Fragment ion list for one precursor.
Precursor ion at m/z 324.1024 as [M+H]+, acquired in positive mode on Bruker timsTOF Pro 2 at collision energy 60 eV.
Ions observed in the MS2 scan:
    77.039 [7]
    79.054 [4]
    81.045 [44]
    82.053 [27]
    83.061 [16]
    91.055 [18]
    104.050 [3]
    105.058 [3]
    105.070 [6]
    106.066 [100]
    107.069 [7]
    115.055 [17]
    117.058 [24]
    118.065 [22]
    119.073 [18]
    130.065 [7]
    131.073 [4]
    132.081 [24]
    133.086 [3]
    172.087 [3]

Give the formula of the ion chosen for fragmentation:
C14H18N3O4S+
m/z 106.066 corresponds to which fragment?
C7H8N+
Identify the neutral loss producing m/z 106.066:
C7H10N2O4S
Give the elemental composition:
C14H17N3O4S
What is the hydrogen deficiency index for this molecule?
8
In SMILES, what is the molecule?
Cn1cnc(S(=O)(=O)Nc2ccc(CCCC(=O)O)cc2)c1
